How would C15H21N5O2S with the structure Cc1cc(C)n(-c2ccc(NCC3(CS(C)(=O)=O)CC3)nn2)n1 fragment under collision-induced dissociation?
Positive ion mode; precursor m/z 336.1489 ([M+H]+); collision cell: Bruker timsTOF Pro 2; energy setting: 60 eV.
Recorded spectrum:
| m/z | intensidade % | atribuição |
| :-: | :-: | :-: |
| 95.0608 | 42.0 | C5H7N2+ |
| 97.0764 | 45.5 | C5H9N2+ |
| 119.0612 | 42.7 |  |
| 132.0559 | 60.6 |  |
| 133.0712 | 57.7 |  |
| 134.0727 | 39.7 |  |
| 146.0740 | 90.2 |  |
| 160.0871 | 100.0 | C9H10N3+ |
| 162.1025 | 32.5 | C9H12N3+ |
| 190.1086 | 47.2 | C9H12N5+ |
| 228.1247 | 51.9 | C12H14N5+ |
CCS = 181.1
